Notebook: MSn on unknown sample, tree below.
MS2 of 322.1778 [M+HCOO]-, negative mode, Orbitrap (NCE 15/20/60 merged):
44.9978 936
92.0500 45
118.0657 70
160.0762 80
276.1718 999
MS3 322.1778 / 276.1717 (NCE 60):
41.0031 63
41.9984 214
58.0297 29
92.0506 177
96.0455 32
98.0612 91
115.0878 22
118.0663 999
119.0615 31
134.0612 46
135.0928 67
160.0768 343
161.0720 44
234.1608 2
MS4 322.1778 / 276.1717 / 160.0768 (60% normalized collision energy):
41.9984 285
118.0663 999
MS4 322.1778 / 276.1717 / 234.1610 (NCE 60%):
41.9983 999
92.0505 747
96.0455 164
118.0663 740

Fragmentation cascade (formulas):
C16H24N3O4-, minus CH2O2 gives C15H22N3O2-, minus C5H12N2O gives C10H10NO-
C16H24N3O4-, minus CH2O2 gives C15H22N3O2-, minus C2H2O gives C13H20N3O-
formula	C15H23N3O2
smiles	CNCCCC(=O)NC(C)c1cccc(NC(C)=O)c1
